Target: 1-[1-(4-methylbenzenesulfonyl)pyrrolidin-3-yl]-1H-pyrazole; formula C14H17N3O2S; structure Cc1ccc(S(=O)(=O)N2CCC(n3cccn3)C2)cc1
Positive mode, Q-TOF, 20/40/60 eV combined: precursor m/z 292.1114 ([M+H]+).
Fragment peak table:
     peak       m/z      Int.       ion
---------------------------------------
        1    65.040         3
        2    68.050         6    C4H6N+
        3    69.046         2   C3H5N2+
        4    91.055       100     C7H7+
        5   155.017        32  C7H7O2S+
        6   200.050         4 C7H10N3O2S+
        7   224.075        15 C11H14NO2S+
        8   292.112        91 C14H18N3O2S+
